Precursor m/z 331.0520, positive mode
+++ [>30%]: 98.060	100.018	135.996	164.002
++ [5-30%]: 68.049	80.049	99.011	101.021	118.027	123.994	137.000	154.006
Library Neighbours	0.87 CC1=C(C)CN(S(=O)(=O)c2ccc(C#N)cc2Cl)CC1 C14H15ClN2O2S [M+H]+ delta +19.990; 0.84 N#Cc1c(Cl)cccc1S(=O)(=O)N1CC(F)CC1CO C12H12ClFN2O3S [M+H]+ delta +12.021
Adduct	[M+H]+
Neutral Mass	330.0441
Formula	C13H15ClN2O4S
Precursor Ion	C13H16ClN2O4S+
Smiles	O=S(=O)(c1ccc(C#N)cc1Cl)N1CC(OC)CC1CO
Instrument	Bruker timsTOF Pro 2
Collision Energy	60 eV
Ccs	167.3
